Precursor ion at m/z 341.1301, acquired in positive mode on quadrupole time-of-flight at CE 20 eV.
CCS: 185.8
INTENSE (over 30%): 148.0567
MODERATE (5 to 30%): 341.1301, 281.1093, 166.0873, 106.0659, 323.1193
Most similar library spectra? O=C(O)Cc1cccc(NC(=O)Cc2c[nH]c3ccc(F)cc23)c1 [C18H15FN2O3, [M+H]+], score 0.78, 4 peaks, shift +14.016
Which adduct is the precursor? [M+H]+
Formula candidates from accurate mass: C12H17FN8OS (-0.5 ppm), C19H17FN2O3 (+1.5 ppm), C14H21ClN6S (-2.6 ppm), C8H19F3N4O7 (+6.6 ppm); 72 CHNOPSFCl formulas within 10 ppm
Based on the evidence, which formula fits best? C19H17FN2O3
Substructures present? carboxylic acid, amide, benzene ring, indole, aryl fluoride
In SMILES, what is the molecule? c1(F)ccc2[nH]cc(CC(=O)Nc3ccc(CCC(=O)O)cc3)c2c1
